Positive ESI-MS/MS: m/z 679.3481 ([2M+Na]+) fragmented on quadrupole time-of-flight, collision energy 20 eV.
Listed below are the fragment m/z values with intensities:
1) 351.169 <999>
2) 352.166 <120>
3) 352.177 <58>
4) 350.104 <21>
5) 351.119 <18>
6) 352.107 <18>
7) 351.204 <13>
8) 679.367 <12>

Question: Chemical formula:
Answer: C19H24N2O3
Question: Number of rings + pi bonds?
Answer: 9
